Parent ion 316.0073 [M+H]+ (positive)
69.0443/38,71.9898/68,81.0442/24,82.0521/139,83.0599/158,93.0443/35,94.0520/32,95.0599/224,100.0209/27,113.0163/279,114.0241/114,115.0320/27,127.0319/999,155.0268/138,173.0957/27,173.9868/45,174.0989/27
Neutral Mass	315.0000
Formula	C12H11Cl2N3OS
Smiles	Cn1ccnc1SCC(=O)Nc1cc(Cl)cc(Cl)c1
Instrument	Orbitrap ID-X
Collision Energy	60% (normalized)
